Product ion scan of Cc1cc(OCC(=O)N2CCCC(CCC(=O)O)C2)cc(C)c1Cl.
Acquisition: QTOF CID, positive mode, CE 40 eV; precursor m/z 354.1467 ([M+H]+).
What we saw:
intense (over 30%): [169.042 [C9H10ClO+]; 126.092 [C7H12NO+]; 139.031 [C8H8Cl+]; 96.081 [C6H10N+]; 140.108 [C8H14NO+]; 141.047 [C8H10Cl+]]
moderate (5 to 30%): [170.118 [C9H16NO2+]; 308.142 [C17H23ClNO2+]; 84.081 [C5H10N+]; 105.071 [C8H9+]; 103.054 [C8H7+]; 154.123 [C9H16NO+]]
Ion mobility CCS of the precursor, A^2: 186.6
